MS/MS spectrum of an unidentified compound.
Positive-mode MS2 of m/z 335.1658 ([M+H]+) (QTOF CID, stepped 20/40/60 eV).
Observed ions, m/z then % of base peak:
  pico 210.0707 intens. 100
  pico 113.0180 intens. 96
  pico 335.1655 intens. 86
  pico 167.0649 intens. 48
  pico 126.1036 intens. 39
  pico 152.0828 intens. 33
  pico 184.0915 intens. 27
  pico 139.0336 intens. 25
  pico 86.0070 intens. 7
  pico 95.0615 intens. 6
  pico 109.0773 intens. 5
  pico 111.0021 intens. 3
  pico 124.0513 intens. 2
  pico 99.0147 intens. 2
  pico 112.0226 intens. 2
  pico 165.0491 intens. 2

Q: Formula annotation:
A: C15H22N6OS
Q: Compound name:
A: 3-(3-ethyl-1-methyl-1H-pyrazol-4-yl)-1-[1-(1,3-thiazol-2-yl)piperidin-4-yl]urea
Q: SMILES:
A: CCc1nn(C)cc1NC(=O)NC1CCN(c2nccs2)CC1
